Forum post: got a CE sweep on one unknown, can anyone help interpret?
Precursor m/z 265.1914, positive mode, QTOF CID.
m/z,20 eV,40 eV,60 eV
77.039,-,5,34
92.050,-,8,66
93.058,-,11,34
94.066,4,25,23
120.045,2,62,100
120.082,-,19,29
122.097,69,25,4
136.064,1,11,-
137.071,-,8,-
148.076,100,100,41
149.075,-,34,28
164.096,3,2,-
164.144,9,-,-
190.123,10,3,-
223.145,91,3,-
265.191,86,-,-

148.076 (C9H10NO+) is most intense at low collision energy but is overtaken by 120.045 (C7H6NO+) at high collision energy.
{"adduct": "[M+H]+", "formula": "C15H24N2O2", "smiles": "CCN(c1ccc(C(=O)NCC(C)O)cc1)C(C)C"}
